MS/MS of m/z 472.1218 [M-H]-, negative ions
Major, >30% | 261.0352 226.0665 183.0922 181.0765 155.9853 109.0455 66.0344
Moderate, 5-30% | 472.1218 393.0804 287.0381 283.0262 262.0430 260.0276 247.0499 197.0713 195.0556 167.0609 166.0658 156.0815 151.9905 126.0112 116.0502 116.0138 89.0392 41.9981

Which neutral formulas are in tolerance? C18H27Cl2F2N3O5 (-1.1 ppm), C27H23NO5S (-1.3 ppm), C27H21ClFN3O2 (-3.3 ppm), C17H32NO8PS2 (-3.4 ppm), C23H25ClN3O4P (+4.1 ppm); 168 CHNOPSFCl formulas within 5 ppm. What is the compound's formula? C27H21ClFN3O2. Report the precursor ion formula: C27H20ClFN3O2-. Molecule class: Benzene and substituted derivatives / Anilides. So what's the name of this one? Lixivaptan. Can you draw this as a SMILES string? Cc1ccc(F)cc1C(=O)Nc1ccc(C(=O)N2Cc3cccn3Cc3ccccc32)c(Cl)c1. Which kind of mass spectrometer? Orbitrap ID-X. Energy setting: NCE 60%.
